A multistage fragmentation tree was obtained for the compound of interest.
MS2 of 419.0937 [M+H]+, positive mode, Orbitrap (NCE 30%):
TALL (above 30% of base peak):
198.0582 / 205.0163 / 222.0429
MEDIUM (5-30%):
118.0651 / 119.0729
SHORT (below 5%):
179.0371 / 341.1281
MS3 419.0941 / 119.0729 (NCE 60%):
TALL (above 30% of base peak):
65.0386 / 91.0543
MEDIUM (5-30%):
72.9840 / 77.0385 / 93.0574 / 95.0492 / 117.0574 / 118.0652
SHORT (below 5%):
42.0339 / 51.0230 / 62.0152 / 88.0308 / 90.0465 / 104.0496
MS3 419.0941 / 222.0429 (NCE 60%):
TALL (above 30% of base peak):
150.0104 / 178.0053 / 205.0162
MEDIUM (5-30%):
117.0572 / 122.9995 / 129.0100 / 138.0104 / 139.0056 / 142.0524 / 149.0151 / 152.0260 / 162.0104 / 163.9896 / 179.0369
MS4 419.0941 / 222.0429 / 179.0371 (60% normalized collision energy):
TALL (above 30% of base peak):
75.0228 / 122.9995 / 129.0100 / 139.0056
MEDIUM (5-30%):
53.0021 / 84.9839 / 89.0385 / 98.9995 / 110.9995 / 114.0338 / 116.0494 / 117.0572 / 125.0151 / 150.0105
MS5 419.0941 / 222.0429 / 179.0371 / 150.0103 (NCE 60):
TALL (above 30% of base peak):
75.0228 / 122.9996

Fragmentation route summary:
C19H20ClN4O3S+, minus C11H11ClN3O3S gives C8H9N+
C19H20ClN4O3S+, minus C9H11NO2S gives C10H9ClN3O+, minus CHNO gives C9H8ClN2+, minus CH3N gives C8H5ClN+
{"formula": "C19H19ClN4O3S", "smiles": "c1ccc(NS(C)(=O)=O)cc1C(C)NC(=O)c1cn[nH]c1-c1ccc(Cl)cc1"}
